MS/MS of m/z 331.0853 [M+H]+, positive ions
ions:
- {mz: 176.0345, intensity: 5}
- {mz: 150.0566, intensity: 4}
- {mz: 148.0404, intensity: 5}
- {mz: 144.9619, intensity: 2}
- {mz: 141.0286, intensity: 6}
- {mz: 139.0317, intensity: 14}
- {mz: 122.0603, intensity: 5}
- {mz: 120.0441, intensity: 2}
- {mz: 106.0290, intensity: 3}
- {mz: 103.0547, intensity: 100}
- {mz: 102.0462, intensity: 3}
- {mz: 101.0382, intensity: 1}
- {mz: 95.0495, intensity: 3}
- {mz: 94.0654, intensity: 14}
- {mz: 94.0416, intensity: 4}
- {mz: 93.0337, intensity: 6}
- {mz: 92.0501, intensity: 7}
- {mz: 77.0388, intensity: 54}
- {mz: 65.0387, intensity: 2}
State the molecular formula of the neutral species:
C17H15ClN2O3
Top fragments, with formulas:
148.0404 C8H6NO2+; 139.0317 C8H8Cl+; 122.0603 C7H8NO+; 103.0547 C8H7+; 94.0654 C6H8N+; 93.0337 C6H5O+; 92.0501 C6H6N+; 77.0388 C6H5+
Any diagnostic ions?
77.0388 = phenyl
Substructures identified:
amide, lactam, benzene ring, aryl chloride
Structure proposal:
CC(NC(=O)c1ccc2c(c1)NC(=O)CO2)c1cccc(Cl)c1
MS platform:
Bruker timsTOF Pro 2
Collision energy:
60 eV
CCS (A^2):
182.3
